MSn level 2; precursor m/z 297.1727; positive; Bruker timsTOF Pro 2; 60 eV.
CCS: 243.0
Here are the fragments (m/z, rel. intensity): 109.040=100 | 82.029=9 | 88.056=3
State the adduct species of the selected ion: [M+H]+. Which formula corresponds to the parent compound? C14H21FN4O2. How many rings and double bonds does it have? 6. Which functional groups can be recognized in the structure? amide, pyrrolidine, pyrazole. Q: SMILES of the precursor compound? Cc1c(C(=O)N2CC(F)CC2C(N)=O)cnn1CC(C)C. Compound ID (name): (2S,4R)-4-fluoro-1-[5-methyl-1-(2-methylpropyl)-1H-pyrazole-4-carbonyl]pyrrolidine-2-carboxamide.
